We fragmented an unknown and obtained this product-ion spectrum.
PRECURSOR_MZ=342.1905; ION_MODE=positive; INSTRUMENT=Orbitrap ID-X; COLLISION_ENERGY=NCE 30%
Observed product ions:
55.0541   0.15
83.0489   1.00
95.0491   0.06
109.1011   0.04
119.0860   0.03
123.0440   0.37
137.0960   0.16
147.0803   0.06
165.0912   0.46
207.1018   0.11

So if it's [M+NH4]+, the molecule itself is 342.1905 - 18.0338 = 324.1567 Da.
Mass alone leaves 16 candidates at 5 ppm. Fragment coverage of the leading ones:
C11H17FN10O -1.3 ppm, 60%
C17H24O6 -1.9 ppm, 99%
C18H25FO2S +2.3 ppm, 94%
C18H28OS2 -4.6 ppm, 60%
Only C17H24O6 explains m/z 207.1018, assigning it to C12H15O3+; C18H25FO2S does not.
The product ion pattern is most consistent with C17H24O6 (mass error -1.9 ppm, RDBE 6).
With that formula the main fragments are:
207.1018 C12H15O3+, loss of C5H13NO3
165.0912 C10H13O2+, loss of C7H15NO4
137.0960 C9H13O+, loss of C8H15NO5
123.0440 C7H7O2+, loss of C10H21NO4
95.0491 C6H7O+, loss of C11H21NO5
83.0489 C5H7O+, loss of C12H21NO5
55.0541 C4H7+, loss of C13H21NO6
Annotation: CC=C(C)C(=O)OC1C=C(CO)C(=O)C(OC(C)=O)C1C(C)C, C17H24O6
Classification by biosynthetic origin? Terpenoids > Sesquiterpenoids
